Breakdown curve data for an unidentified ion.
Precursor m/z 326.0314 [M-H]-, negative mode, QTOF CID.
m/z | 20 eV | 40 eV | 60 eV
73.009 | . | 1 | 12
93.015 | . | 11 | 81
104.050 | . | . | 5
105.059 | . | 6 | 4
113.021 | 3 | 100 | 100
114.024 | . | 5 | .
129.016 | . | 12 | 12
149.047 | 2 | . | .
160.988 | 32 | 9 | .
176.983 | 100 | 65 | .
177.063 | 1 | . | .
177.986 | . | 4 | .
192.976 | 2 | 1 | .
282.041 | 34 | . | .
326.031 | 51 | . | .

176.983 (C6H3F2O2S-) is most intense at low collision energy but is overtaken by 113.021 (C6H3F2-) at high collision energy.
1. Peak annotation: 282.041 C13H10F2NO2S-, 176.983 C6H3F2O2S-, 113.021 C6H3F2-, 93.015 C6H2F-
2. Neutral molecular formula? C14H11F2NO4S
3. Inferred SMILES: CN(c1ccc(C(=O)O)cc1)S(=O)(=O)c1cc(F)cc(F)c1
4. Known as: 4-(N-methyl-3,5-difluorobenzenesulfonamido)benzoic acid
